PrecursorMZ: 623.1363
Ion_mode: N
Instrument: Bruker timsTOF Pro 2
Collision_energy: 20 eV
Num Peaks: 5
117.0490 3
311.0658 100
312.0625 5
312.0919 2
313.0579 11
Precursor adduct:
[2M-H]-
Neutral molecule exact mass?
312.0715
Q: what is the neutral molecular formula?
C12H16N4O2S2
Give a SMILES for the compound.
c1(CNC(=O)CSc2nnc(O)n2CCC)cccs1
What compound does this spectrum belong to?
2-[(5-hydroxy-4-propyl-4H-1,2,4-triazol-3-yl)sulfanyl]-N-[(thiophen-2-yl)methyl]acetamide
